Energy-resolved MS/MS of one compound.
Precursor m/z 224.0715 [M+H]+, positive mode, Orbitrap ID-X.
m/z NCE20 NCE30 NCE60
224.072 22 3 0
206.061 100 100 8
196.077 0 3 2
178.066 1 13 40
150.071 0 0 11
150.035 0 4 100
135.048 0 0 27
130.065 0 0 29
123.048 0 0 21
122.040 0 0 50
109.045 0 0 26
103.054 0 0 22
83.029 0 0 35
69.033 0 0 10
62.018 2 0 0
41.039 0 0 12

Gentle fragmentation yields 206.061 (C11H9FNO2+) as the main ion, while stronger fragmentation makes 150.035 (C8H5FNO+) the main ion.
Formula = C11H10FNO3
Smiles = O=C(O)c1cc(N2CCCC2=O)ccc1F
